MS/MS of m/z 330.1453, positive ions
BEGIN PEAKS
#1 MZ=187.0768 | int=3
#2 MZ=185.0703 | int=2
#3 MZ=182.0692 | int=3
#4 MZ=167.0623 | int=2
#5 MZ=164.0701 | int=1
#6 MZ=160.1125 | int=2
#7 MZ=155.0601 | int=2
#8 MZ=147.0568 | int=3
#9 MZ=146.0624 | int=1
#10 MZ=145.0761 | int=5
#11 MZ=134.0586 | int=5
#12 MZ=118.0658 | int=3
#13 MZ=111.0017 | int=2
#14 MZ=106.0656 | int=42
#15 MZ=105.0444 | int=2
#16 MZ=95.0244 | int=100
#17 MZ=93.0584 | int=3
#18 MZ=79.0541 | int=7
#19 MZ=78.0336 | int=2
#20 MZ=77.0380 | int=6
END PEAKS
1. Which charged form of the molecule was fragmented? [M+H]+
2. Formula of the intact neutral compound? C17H19N3O4
3. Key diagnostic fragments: 77.0380 = phenyl
4. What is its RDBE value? 10
5. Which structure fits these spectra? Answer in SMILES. Cc1ccc(NC(=O)c2ccn(C3CCOCC3)n2)cc1C(=O)O
6. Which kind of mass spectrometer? Bruker timsTOF Pro 2
7. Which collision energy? 60 eV
8. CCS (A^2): 178.7
